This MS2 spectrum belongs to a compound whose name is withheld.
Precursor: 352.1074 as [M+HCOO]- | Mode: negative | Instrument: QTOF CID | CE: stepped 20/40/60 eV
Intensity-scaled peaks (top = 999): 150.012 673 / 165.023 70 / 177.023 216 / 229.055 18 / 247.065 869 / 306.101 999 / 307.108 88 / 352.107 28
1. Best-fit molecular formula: C15H18ClN3O2
2. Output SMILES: N#Cc1cc(Cl)ccc1CN1CCCC(O)(CC(N)=O)C1
